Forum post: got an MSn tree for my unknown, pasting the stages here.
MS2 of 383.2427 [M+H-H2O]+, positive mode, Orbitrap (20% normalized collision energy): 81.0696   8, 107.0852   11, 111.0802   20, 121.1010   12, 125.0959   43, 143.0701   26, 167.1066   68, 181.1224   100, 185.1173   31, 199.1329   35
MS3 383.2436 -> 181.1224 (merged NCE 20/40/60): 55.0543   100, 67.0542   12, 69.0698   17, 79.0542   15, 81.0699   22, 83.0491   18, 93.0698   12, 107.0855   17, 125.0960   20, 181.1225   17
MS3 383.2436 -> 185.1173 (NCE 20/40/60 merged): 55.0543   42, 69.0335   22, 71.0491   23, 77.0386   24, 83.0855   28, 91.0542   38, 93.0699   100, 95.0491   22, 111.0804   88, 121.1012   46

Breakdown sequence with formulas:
C21H35O6+ -(C10H18O4)-> C11H17O2+
C21H35O6+ -(C11H18O3)-> C10H17O3+
formula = C21H36O7
class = Organic acids and derivatives > Carboxylic acids and derivatives > Dicarboxylic acids and derivatives
np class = Polyketides; Polyethers; Macrotetrolides
name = Bonactin
smiles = CCC(O)CC1CCC(C(C)C(=O)OC(C)CC2CCC(C(C)C(=O)O)O2)O1
